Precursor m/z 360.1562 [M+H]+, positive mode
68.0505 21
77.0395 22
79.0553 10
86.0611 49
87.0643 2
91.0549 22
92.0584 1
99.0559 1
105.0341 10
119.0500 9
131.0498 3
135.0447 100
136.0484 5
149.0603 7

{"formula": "C18H21N3O5", "diagnostic_ions": "91.0549 = benzyl/tropylium, 77.0395 = phenyl", "name": "3-(1,3-dioxaindan-4-yl)-1-[(2R,4S)-2-(3-ethyl-1,2,4-oxadiazol-5-yl)-4-hydroxypyrrolidin-1-yl]propan-1-one", "smiles": "CCc1noc(C2CC(O)CN2C(=O)CCc2cccc3c2OCO3)n1", "instrument": "Bruker timsTOF Pro 2", "collision_energy": "60 eV", "ccs": "175.4"}
